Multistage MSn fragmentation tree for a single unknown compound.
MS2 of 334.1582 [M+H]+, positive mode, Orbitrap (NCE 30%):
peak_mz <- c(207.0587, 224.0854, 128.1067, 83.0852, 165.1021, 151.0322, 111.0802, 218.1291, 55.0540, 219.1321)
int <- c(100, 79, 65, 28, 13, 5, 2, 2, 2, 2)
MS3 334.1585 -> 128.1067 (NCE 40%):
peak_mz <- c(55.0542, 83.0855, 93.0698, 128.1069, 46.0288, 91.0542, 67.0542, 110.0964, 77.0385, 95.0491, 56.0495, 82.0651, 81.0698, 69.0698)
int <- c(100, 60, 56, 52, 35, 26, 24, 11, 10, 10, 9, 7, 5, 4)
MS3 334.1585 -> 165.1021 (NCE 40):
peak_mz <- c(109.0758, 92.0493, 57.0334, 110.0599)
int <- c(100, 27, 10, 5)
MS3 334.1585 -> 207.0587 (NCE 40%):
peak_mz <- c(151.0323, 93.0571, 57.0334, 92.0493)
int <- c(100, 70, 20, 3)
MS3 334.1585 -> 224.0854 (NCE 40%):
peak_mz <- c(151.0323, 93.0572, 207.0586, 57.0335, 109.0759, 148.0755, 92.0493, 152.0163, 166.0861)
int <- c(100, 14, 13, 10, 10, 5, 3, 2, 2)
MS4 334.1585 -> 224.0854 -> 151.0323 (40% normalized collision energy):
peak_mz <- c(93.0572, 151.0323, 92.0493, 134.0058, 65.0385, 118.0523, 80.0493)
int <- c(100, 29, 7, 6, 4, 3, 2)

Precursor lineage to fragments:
C17H24N3O2S+ -(C10H10N2OS)-> C7H14NO+
C17H24N3O2S+ -(C8H11NOS)-> C9H13N2O+
C17H24N3O2S+ -(C7H13NO)-> C10H11N2OS+
C17H24N3O2S+ -(C7H10O)-> C10H14N3OS+ -(C3H7NO)-> C7H7N2S+
Q: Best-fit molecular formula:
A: C17H23N3O2S
Q: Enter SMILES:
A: c1(NC(=O)CC)cccc(NC(=S)NC(=O)C2CCCCC2)c1
